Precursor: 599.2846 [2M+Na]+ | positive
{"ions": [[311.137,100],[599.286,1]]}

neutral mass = 288.1474
formula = C16H20N2O3
precursor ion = C32H40N4NaO6+
instrument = Bruker timsTOF Pro 2
collision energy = stepped 20/40/60 eV
ccs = 245.1
